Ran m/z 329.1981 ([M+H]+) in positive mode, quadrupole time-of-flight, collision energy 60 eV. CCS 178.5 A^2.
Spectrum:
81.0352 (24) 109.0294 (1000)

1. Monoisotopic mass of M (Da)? 328.1899
2. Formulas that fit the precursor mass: C16H29N2O3P (-2.3 ppm), C18H24N4O2 (+2.7 ppm), C13H30FN2O4P (-5.8 ppm), C15H25F5N2 (-9.0 ppm), C12H29ClN4O4 (+9.4 ppm); 29 CHNOPSFCl formulas within 10 ppm
3. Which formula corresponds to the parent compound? C18H24N4O2
4. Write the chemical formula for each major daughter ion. 109.0294 C6H5O2+
5. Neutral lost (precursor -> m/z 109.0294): C12H20N4
6. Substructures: amide, pyrrolidine, furan
7. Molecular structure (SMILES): Cc1cocc1C(=O)N1CC(c2nc(C(C)C)n[nH]2)C(C2CC2)C1
